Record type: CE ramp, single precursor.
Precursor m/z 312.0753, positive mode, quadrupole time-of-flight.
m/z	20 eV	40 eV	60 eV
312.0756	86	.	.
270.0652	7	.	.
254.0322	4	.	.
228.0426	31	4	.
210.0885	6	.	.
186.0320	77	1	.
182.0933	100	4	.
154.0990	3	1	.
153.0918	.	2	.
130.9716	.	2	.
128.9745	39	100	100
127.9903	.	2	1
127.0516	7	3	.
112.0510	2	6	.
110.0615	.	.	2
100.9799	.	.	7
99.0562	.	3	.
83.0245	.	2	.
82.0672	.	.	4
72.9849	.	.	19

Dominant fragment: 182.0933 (C8H12N3O2+) at low energy, 128.9745 (C5H2ClO2+) at high energy.
1. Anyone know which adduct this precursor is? [M+H]+
2. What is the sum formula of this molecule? C13H14ClN3O4
3. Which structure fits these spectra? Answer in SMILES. Cc1nnc(C2CN(C(=O)c3ccc(Cl)o3)CC(C)O2)o1
